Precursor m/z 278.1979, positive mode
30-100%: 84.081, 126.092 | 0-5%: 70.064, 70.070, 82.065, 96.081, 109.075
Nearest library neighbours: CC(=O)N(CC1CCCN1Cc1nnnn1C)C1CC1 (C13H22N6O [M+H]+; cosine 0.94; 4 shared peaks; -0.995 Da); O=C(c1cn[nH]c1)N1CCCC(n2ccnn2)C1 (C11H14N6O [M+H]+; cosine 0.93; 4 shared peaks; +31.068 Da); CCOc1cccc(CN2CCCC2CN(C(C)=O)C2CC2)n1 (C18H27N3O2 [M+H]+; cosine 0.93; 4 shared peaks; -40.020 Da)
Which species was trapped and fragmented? [M+H]+
Formula: C14H23N5O
Name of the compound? N-cyclopropyl-N-({1-[(1-methyl-1H-1,2,3-triazol-5-yl)methyl]pyrrolidin-2-yl}methyl)acetamide
Elucidated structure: C1CC1N(CC1CCCN1Cc1cnnn1C)C(C)=O
Instrument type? Bruker timsTOF Pro 2
CE: 60 eV
CCS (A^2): 159.2
